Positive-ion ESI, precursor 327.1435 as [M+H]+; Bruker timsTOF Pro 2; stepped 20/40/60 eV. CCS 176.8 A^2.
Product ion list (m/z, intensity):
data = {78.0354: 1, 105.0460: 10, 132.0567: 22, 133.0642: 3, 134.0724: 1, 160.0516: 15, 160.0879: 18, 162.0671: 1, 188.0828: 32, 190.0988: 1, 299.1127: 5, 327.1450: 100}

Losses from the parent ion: C2H4 (ethylene) to 299.1127
Assigned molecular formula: C15H17F3N4O
DBE: 8
Can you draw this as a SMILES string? CCn1ncc2cc(C(=O)NCC3(C(F)(F)F)CC3)c(C)nc21
Name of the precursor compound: 1-ethyl-6-methyl-N-{[1-(trifluoromethyl)cyclopropyl]methyl}-1H-pyrazolo[3,4-b]pyridine-5-carboxamide
